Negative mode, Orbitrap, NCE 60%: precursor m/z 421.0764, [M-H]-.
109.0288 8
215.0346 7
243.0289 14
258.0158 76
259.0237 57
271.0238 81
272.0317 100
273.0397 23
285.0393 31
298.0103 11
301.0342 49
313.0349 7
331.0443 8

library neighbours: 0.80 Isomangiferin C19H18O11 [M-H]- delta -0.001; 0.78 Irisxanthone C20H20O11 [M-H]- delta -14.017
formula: C19H18O11
neutral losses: C6H10O5 (an anhydrohexose) to 259.0237
class: 1-benzopyrans
np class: Shikimates and Phenylpropanoids; Xanthones
groups: phenol; alcohol; benzene ring
smiles: c1(O)c(C2OC(CO)C(O)C(O)C2O)c(O)cc2oc3cc(O)c(O)cc3c(=O)c12
name: Mangiferin
reported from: Mangifera indica, Salacia reticulata, among others
